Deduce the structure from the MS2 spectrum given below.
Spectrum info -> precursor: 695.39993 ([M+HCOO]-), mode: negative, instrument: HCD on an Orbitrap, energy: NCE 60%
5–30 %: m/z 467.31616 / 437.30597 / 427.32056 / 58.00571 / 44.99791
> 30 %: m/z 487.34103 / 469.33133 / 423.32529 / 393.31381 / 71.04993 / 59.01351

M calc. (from [M+HCOO]-): 695.39993 - 44.9982 = 650.4017 Da
Candidates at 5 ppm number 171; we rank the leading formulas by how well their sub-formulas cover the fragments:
C33H50N10O4 +0.1 ppm, 100%
C37H59FO6S +0.1 ppm, 100%
C41H54N4OS -0.2 ppm, 100%
C35H53F3N4O4 -0.3 ppm, 100%
C36H58O10 -2.0 ppm, 100%
Tied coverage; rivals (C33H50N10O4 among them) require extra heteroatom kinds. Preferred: C36H58O10, -2.0 ppm, RDBE 8.
Proposed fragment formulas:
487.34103 C30H47O5-, loss of C7H12O7
469.33133 C30H45O4-, loss of C7H14O8
423.32529 C29H43O2-, loss of C8H16O10
393.31381 C28H41O-, loss of C9H18O11
59.01351 C2H3O2-, loss of C35H56O10; acetate or sugar cross-ring ion
Assign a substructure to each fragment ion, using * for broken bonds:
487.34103 *OC(=O)C12CCC(C)C(C)(O)C1C1=CCC3C4(C)CC(O)C(O)C(C)(C)C4CCC3(C)C1(C)CC2
469.33133 *C(=O)C12CCC(C)C(C)(O)C1C1=CCC3C4(C)CC(O)C(O)C(C)(C)C4CCC3(C)C1(C)CC2
NPClassifier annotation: Terpenoids > Triterpenoids
Found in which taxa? Rubus ellipticus, Rosa laevigata, Potentilla erecta and others
The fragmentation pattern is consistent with CC1CCC2(C(=O)OC3OC(CO)C(O)C(O)C3O)CCC3(C)C(=CCC4C5(C)CC(O)C(O)C(C)(C)C5CCC43C)C2C1(C)O, formula C36H58O10.
Chiral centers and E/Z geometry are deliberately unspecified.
